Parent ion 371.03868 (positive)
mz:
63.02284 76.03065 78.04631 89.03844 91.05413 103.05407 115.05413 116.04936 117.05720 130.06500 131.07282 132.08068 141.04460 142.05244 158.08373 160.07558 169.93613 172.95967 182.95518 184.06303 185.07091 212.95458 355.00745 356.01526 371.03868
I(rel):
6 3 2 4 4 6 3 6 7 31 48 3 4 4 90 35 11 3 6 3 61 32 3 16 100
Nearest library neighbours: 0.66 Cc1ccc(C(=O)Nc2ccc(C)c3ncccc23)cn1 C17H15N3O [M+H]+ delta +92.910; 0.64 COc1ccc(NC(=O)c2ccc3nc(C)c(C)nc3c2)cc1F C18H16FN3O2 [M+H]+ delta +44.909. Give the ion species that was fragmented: [M+H]+. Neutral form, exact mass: 370.0317. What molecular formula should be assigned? C18H15BrN2O2. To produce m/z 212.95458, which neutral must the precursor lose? C10H10N2. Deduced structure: COc1ccc(Br)cc1C(=O)Nc1cccc2nc(C)ccc12. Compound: 5-bromo-2-methoxy-N-(2-methylquinolin-5-yl)benzamide. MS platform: Orbitrap ID-X, MSn scans merged into one pseudo-MS2. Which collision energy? NCE 20/40/45/60 merged.
